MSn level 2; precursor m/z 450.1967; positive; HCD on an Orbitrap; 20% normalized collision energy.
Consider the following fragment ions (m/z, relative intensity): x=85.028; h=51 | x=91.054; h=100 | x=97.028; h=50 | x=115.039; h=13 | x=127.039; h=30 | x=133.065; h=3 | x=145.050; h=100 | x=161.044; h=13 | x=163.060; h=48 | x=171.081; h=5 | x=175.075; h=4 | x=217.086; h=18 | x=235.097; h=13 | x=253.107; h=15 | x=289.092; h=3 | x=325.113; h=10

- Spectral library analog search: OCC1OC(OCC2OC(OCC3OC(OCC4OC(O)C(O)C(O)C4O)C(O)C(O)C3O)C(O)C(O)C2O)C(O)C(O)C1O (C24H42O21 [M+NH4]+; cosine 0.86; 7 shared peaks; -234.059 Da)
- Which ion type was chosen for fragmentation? [M+NH4]+
- Formulas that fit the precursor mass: C19H28O11 (-0.7 ppm), C16H28F3N2O6P (-1.9 ppm), C29H21FN2O (-2.1 ppm), C11H26ClF5N8S (+4.4 ppm), C26H22F2N2O2 (-4.8 ppm); 95 CHNOPSFCl formulas within 5 ppm
- Assigned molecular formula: C19H28O11
- Product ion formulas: 145.050 C6H9O4+, 91.054 C7H7+, 85.028 C4H5O2+
- Structural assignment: O(CC1OC(OCc2ccccc2)C(O)C(O)C1O)C1OC(CO)C(O)C(O)C1O
- Name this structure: Benzyl gentiobioside
- Natural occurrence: Prunus persica, Prunus cerasus
